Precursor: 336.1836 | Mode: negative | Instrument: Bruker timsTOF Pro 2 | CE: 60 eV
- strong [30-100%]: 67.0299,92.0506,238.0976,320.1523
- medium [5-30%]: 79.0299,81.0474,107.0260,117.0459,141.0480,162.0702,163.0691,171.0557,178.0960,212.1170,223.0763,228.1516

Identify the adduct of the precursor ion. [M-H]-. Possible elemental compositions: C11H25ClFN9 (+1.0 ppm), C19H23N5O (+1.8 ppm), C13H25F2N5O3 (-5.0 ppm), C15H29ClFN3O2 (-7.0 ppm), C16H27N5OS (-8.2 ppm); 23 CHNOPSFCl formulas within 10 ppm. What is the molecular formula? C19H23N5O. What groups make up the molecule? amide; benzene ring; pyrazole. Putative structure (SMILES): Cc1c(C(C)(C)C)nn(-c2ccccc2)c1NC(=O)Cn1cccn1.
